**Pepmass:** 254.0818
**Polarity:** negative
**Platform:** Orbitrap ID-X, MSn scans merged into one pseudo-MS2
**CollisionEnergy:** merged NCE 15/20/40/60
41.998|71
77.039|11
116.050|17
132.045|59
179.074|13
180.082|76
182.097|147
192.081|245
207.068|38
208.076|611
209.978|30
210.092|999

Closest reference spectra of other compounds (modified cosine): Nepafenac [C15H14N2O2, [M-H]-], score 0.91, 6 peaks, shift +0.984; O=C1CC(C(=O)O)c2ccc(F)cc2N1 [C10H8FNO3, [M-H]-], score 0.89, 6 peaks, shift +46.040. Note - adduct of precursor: [M-H]-. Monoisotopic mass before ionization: 255.0895. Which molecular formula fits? C15H13NO3. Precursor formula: C15H12NO3-. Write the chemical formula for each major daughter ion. 210.092 C14H12NO-; 208.076 C14H10NO-; 192.081 C14H10N-; 182.097 C13H12N-; 180.082 C13H10N-. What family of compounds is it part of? Benzenoids > Benzene and substituted derivatives > Benzophenones. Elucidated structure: Nc1c(CC(=O)O)cccc1C(=O)c1ccccc1. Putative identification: Amfenac.
